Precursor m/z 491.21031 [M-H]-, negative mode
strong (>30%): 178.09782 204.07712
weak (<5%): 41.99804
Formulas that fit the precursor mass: C21H43Cl2FN2OS2 (-0.4 ppm), C27H29FN4O4 (+0.6 ppm), C20H29FN10O2S (-0.8 ppm), C30H36O2S2 (+3.9 ppm); 133 CHNOPSFCl formulas within 5 ppm
What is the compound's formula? C27H29FN4O4
Which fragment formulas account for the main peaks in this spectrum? 204.07712 C10H10N3O2-, 178.09782 C9H12N3O-, 41.99804 CNO-
Key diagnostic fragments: 41.99804 = cyanate
Functional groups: amide; methoxy; urea; benzene ring; pyridine; aryl fluoride
In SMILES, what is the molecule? COc1cc2c(cc1OC)C(c1ccc(F)cc1)N(C(=O)NC(C)C(=O)NCc1ccccn1)CC2
Instrument: Orbitrap ID-X
Which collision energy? NCE 30
